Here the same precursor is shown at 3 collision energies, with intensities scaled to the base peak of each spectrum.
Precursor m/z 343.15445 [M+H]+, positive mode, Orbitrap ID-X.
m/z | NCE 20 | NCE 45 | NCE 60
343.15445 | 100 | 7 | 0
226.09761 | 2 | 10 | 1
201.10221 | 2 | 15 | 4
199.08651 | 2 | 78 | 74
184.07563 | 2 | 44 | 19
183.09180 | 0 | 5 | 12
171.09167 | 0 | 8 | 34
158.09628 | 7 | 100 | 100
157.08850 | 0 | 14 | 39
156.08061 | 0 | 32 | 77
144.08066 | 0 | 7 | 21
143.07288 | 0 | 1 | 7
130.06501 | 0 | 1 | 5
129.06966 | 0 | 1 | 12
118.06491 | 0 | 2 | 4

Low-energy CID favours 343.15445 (C21H19N4O+), whereas high-energy CID favours 158.09628 (C11H12N+).
{"fragments": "201.10221 C12H13N2O+, 199.08651 C12H11N2O+, 184.07563 C12H10NO+, 183.09180 C12H11N2+, 171.09167 C11H11N2+, 158.09628 C11H12N+, 157.08850 C11H11N+, 156.08061 C11H10N+", "formula": "C21H18N4O", "smiles": "Cc1ccc2nc(C)c(C(=O)NN=Cc3c[nH]c4ccccc34)cc2c1"}
